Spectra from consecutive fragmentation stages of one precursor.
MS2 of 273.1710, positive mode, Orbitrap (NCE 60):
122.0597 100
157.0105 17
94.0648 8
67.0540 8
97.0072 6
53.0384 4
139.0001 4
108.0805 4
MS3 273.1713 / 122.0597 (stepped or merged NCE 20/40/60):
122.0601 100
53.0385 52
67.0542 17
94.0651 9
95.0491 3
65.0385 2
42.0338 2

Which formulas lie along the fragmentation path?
C15H21N4O+, minus C8H13N3 gives C7H8NO+
Precursor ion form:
[M+H]+
Anyone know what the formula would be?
C15H20N4O
Molecular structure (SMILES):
Cc1ccc(C(=O)N2CCC(n3ccnc3)CC2)n1C
